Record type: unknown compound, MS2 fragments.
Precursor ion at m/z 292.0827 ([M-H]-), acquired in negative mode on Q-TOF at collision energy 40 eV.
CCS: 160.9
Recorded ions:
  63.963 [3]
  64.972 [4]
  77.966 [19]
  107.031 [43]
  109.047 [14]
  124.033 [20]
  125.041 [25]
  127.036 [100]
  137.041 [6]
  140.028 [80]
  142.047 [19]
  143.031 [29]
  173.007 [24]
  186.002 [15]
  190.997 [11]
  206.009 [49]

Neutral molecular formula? C12H17F2NO3S. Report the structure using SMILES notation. Cc1cc(F)c(S(=O)(=O)NC(CO)C(C)C)cc1F.
